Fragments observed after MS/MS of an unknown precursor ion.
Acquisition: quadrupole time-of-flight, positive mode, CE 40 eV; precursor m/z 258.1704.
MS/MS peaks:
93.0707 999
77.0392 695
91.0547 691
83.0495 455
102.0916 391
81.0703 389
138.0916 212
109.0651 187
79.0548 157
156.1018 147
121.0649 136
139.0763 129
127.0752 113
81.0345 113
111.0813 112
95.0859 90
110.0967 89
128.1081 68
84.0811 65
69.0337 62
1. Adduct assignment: [M+H]+
2. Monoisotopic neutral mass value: 257.1627
3. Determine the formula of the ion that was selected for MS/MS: C13H24NO4+
4. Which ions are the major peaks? 93.0707 C7H9+; 91.0547 C7H7+; 77.0392 C6H5+
5. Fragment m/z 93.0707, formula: C7H9+
6. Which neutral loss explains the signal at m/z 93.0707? C6H15NO4
7. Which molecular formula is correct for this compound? C13H23NO4
8. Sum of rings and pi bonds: 3
9. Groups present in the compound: carboxylic acid, amide
10. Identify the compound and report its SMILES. C1COCC1CC(CNC(=O)C(C)(C)C)C(=O)O
